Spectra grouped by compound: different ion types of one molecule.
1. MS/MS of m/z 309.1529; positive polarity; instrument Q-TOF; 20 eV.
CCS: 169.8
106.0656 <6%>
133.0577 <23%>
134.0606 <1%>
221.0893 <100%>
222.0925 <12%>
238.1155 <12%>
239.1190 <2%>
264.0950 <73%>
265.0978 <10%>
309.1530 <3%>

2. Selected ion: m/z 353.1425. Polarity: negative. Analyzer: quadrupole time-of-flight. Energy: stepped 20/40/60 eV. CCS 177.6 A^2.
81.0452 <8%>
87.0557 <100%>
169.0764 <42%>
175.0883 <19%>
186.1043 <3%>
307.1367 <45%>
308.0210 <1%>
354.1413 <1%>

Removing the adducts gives 308.1456 from 309.1529 as [M+H]+, 308.1443 from 353.1425 as [M+HCOO]-.
- Anyone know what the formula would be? C15H18F2N4O
- Give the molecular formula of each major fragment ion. from the [M+H]+ precursor, 264.0950 C13H12F2N3O+; 238.1155 C12H14F2N3+; 221.0893 C12H11F2N2+; 133.0577 C5H7F2N2+; 106.0656 C7H8N+
- Canonical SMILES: CCNC(=O)NC(Cc1nccn1C(F)F)c1ccccc1
